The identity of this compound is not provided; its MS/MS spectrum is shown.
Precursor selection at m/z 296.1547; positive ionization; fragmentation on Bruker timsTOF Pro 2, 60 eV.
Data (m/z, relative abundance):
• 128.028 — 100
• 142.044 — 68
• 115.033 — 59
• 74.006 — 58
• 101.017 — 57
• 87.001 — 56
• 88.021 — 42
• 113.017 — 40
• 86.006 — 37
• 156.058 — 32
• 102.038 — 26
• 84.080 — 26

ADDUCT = [M+H]+
NEUTRAL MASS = 295.1467
FORMULA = C13H21N5OS
GROUPS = aniline nitrogen; urea
SMILES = Cc1nsc(N2CCCN(C(=O)NCC3CC3)CC2)n1
NAME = N-(cyclopropylmethyl)-4-(3-methyl-1,2,4-thiadiazol-5-yl)-1,4-diazepane-1-carboxamide
